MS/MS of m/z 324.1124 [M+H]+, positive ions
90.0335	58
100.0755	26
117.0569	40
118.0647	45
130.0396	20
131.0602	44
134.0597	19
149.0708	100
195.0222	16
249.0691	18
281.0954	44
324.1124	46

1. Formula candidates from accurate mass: C13H17N5O3S (-0.3 ppm), C14H10FN9 (+2.5 ppm), C7H20Cl2FN7O2 (+3.6 ppm); 26 CHNOPSFCl formulas within 5 ppm
2. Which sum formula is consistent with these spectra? C13H17N5O3S
3. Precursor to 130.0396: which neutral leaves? C6H14N2O3S
4. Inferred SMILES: Cn1nnnc1-c1cccc(S(=O)(=O)N2CCC(CO)C2)c1
5. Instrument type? Orbitrap ID-X
6. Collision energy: merged NCE 20/30/60
